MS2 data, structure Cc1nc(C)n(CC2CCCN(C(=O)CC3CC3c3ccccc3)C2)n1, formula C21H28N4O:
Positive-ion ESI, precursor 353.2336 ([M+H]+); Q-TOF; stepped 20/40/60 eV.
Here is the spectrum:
- S (>30%): 353.2348
- M (5-30%): 91.0547, 98.0719, 98.0970, 117.0703, 131.0860, 195.1609, 221.1401, 256.1701
- W (<5%): 115.0546, 116.0621, 129.0701, 159.0807
Collision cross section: 180.4
